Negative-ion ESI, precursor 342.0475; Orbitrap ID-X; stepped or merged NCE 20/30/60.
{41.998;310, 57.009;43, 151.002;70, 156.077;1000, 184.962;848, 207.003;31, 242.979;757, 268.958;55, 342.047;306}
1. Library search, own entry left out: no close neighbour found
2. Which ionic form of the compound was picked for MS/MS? [M-H]-
3. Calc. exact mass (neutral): 343.0558
4. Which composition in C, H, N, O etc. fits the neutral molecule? C14H15ClFN3O2S
5. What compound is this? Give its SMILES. C(=O)(NCCCC)NNC(=O)c1sc2cc(F)ccc2c1Cl
6. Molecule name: N-butyl-2-[(3-chloro-6-fluoro-1-benzothien-2-yl)carbonyl]hydrazinecarboxamide
